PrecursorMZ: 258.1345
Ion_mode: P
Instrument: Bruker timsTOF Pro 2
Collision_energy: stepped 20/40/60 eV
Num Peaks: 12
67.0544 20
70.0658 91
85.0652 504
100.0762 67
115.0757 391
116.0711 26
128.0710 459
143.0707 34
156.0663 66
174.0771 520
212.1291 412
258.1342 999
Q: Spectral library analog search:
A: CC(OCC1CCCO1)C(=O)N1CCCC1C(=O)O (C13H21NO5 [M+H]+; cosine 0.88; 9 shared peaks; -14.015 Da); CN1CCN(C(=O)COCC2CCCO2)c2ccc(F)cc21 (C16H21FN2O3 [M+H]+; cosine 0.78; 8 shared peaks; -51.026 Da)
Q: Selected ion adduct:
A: [M+H]+
Q: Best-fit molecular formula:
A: C12H19NO5
Q: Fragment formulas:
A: 212.1291 C11H18NO3+; 174.0771 C7H12NO4+; 156.0663 C7H10NO3+; 128.0710 C6H10NO2+; 115.0757 C6H11O2+; 100.0762 C5H10NO+; 85.0652 C5H9O+; 70.0658 C4H8N+
Q: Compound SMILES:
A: O=C(O)C1CCCN1C(=O)COCC1CCCO1
Q: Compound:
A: 1-{2-[(oxolan-2-yl)methoxy]acetyl}pyrrolidine-2-carboxylic acid
